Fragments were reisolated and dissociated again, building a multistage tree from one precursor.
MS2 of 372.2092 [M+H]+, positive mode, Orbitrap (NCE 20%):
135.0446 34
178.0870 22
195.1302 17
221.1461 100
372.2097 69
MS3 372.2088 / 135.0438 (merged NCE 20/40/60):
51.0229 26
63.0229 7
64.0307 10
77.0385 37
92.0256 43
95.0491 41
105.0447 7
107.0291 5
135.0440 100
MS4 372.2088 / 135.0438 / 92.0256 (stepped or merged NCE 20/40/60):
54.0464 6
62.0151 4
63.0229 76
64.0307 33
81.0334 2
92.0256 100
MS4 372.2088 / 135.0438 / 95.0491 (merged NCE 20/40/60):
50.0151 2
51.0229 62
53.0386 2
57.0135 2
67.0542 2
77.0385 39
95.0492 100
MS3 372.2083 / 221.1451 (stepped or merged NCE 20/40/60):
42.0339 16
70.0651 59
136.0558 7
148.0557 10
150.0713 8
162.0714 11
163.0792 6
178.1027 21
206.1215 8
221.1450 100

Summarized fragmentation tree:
C21H27FN3O2+, minus C13H20FN3 gives C8H7O2+, minus C2H3O gives C6H4O+
C21H27FN3O2+, minus C13H20FN3 gives C8H7O2+, minus C2O gives C6H7O+
C21H27FN3O2+, minus C8H9NO2 gives C13H18FN2+
1. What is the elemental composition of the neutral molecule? C21H26FN3O2
2. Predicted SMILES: COc1ccccc1C(=O)NC(C)c1cc(F)ccc1N1CCN(C)CC1
